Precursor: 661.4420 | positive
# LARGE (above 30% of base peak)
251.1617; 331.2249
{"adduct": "[2M+H]+", "formula": "C17H26N6O", "fragments": "331.2249 C17H27N6O+, 251.1617 C11H19N6O+", "smiles": "CCc1nnc2n1CCN(C1CN(C(=O)NC3C=CCCC3)C1)C2", "instrument": "Bruker timsTOF Pro 2", "collision_energy": "40 eV", "ccs": "254.3"}
